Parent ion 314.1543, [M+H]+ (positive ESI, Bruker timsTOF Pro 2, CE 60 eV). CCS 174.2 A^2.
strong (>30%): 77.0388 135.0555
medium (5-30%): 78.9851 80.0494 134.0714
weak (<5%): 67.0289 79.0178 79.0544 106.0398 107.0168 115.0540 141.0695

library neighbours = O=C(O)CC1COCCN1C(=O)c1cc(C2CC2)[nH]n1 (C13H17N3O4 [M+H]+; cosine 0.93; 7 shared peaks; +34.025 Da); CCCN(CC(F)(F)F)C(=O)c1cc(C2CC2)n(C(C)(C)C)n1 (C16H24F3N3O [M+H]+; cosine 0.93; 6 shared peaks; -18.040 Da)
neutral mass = 313.1460
candidate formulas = C14H23N3O3S (+3.2 ppm), C9H24ClN7OS (+6.0 ppm), C16H24ClNO3 (+8.2 ppm), C11H19N7O4 (-9.0 ppm); 33 CHNOPSFCl formulas within 10 ppm
formula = C14H23N3O3S
fragments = 135.0555 C7H7N2O+; 134.0714 C7H8N3+; 78.9851 CH3O2S+
smiles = CC(C)(C)n1nc(C(=O)NCCS(C)(=O)=O)cc1C1CC1
